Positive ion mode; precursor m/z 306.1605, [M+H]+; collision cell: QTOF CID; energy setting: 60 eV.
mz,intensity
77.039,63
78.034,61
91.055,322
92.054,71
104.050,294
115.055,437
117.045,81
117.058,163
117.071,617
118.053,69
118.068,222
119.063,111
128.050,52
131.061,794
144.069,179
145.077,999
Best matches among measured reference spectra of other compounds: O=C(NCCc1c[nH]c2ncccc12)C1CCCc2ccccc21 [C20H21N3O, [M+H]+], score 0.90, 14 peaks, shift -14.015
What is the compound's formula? C19H19N3O
Fragment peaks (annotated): 145.077 C9H9N2+; 144.069 C9H8N2+; 131.061 C8H7N2+; 117.071 C9H9+; 117.058 C8H7N+; 115.055 C9H7+; 104.050 C7H6N+; 91.055 C7H7+
Which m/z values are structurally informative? 91.055 = benzyl/tropylium, 77.039 = phenyl
How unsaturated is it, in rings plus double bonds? 12
What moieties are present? amide, benzene ring, pyridine
Structure, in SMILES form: O=C(NCCc1c[nH]c2ncccc12)C1CCc2ccccc21
